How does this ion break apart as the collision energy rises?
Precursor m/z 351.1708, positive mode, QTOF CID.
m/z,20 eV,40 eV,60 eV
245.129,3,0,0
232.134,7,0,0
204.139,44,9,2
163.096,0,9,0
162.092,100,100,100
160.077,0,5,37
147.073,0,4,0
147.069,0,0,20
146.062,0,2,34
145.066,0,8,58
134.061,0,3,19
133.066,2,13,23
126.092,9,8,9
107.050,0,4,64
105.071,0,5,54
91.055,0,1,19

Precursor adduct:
[M+H]+
MS2 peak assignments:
204.139 C13H18NO+, 162.092 C10H12NO+, 160.077 C10H10NO+, 147.069 C9H9NO+, 146.062 C9H8NO+, 145.066 C10H9O+, 134.061 C8H8NO+, 133.066 C9H9O+
Best-fit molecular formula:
C21H22N2O3
Canonical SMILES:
CC1COc2ccccc2CN1C(=O)C(C)(C)Oc1ccc(C#N)cc1
